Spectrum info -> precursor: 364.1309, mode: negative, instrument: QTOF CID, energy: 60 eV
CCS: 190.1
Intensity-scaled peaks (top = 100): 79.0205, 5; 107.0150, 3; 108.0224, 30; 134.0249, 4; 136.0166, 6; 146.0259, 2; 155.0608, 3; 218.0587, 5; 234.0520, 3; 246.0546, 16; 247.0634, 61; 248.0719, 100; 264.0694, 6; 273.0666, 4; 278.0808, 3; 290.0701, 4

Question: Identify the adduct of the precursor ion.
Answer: [M-H]-
Question: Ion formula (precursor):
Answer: C20H18N3O4-
Question: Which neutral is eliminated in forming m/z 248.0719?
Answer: C4H8N2O2
Question: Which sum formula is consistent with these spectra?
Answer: C20H19N3O4
Question: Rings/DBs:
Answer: 13
Question: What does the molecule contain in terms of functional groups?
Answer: amide, phenol, methoxy, benzene ring
Question: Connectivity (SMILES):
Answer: COc1ccc(O)cc1C(=O)N1Cc2ccccc2CC1c1nnc(C)o1
